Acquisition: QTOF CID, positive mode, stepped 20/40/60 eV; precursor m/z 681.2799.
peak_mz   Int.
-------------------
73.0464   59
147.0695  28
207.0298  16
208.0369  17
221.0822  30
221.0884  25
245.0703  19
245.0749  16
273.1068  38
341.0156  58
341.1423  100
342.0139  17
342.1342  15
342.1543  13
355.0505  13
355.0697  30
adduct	[2M+H]+
formula	C18H20N4OS
rdbe	11
smiles	O=C(CCn1ccnc1)N1CCCC(c2nc3ccccc3s2)C1
